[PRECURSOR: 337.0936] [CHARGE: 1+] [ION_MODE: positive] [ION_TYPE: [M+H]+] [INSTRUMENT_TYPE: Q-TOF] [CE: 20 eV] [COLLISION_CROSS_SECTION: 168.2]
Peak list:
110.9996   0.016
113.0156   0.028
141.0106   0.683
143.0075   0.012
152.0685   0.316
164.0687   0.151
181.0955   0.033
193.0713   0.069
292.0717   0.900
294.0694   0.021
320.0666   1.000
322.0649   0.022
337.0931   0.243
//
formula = C14H16ClF3N2O2
smiles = NC1CCC(C(F)(F)F)N(C(=O)COc2ccc(Cl)cc2)C1
name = 1-[5-amino-2-(trifluoromethyl)piperidin-1-yl]-2-(4-chlorophenoxy)ethan-1-one
